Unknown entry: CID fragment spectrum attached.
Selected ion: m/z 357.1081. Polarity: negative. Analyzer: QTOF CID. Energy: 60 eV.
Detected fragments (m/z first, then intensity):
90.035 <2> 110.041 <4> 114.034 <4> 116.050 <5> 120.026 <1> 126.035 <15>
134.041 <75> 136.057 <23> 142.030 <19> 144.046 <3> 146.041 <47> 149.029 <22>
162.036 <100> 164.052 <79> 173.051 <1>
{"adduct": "[M-H]-", "formula": "C19H19FN2O2S", "smiles": "Cc1c(NC(=O)C2CC(=O)Nc3cc(F)ccc32)sc2c1CCCC2"}
